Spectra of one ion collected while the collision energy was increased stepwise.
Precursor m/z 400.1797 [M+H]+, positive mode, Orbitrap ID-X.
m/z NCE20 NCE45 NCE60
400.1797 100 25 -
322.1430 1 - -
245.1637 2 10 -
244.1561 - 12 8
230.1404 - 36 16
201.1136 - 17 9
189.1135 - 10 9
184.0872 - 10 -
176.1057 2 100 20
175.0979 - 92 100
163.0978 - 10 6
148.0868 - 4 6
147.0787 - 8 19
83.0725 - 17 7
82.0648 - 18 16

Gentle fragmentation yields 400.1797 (C20H26N5O2S+) as the main ion, while stronger fragmentation makes 175.0979 (C9H11N4+) the main ion.
Which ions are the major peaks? 244.1561 C13H18N5+; 230.1404 C12H16N5+; 201.1136 C11H13N4+; 184.0872 C11H10N3+; 176.1057 C9H12N4+; 175.0979 C9H11N4+; 163.0978 C8H11N4+; 147.0787 C8H9N3+. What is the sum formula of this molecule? C20H25N5O2S. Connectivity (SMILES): Cc1cc(N2CCC(N(C)S(=O)(=O)Cc3ccccc3)C2)n2nc(C)cc2n1.
